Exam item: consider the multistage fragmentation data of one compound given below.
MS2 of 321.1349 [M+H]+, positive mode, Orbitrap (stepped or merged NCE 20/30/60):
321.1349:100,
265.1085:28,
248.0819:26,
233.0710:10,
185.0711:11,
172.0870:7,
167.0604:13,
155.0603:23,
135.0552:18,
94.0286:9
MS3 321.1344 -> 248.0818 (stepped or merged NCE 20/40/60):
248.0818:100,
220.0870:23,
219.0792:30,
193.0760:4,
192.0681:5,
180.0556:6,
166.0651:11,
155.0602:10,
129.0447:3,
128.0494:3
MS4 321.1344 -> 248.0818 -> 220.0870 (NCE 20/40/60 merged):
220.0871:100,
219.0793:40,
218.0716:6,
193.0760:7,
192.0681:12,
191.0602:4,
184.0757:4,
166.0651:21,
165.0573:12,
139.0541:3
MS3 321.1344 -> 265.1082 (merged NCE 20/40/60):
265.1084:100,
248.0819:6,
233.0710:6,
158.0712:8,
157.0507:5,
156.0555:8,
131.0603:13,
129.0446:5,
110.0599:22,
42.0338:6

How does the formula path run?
C18H17N4O2+ -(C3H7NO)-> C15H10N3O+ -(CO)-> C14H10N3+
C18H17N4O2+ -(C3H4O)-> C15H13N4O+
Formula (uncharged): C18H16N4O2
Assigned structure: CCC(=O)N1N=C(c2ccco2)CC1c1ccc2nccnc2c1
